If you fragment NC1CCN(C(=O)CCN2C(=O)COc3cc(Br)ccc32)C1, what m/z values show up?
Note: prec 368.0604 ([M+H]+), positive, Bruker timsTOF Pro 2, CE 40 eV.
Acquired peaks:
               Mass  Relative intensity
=======================================
             70.066                   4
             87.091                   4
            124.076                   2
            141.103                  18
            184.960                   6
            203.058                   9
            211.971                 100
            227.966                   4
            239.966                  79
            281.977                  13
Collision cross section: 178.9
